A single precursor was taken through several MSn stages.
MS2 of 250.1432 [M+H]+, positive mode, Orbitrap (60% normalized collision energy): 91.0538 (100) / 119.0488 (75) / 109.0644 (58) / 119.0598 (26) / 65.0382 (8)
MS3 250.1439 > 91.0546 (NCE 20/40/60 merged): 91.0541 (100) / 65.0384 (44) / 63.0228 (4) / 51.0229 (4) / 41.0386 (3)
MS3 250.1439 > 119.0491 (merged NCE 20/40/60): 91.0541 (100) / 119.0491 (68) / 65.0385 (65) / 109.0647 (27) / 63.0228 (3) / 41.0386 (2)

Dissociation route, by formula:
C14H20NO3+ -(C7H13NO3)-> C7H7+
C14H20NO3+ -(C6H13NO2)-> C8H7O+
Identify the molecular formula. C14H19NO3
Structure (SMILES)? Cc1cccc(C(=O)NC(CC(C)C)C(=O)O)c1
